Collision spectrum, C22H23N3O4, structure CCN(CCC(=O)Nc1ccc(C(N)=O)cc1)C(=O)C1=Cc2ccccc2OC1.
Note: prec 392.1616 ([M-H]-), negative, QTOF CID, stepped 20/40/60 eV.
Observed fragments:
ms2 <- data.frame(m_z = c(392.162, 131.051, 135.057, 286.121, 189.068, 103.056, 202.088, 92.051, 154.088, 234.125, 256.098, 130.043, 293.094),
  RelativeIntensity = c(1000, 659, 313, 244, 222, 150, 97, 77, 51, 28, 28, 22, 22),
  ann = c("C22H22N3O4-", "C9H7O-", "C7H7N2O-", "C15H16N3O3-", "C10H9N2O2-", "C8H7-", "C12H12NO2-", "C6H6N-", "C8H12NO2-", "C12H16N3O2-", "C15H14NO3-", NA, NA))
